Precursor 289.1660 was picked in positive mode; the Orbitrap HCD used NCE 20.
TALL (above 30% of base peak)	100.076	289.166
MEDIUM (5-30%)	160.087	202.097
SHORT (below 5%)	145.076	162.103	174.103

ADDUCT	[M+H]+
NEUTRAL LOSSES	C4H9NO (morpholine) to 202.097
FORMULA	C15H20N4O2
SMILES	Cn1c(CNC(=O)CN2CCOCC2)nc2ccccc21
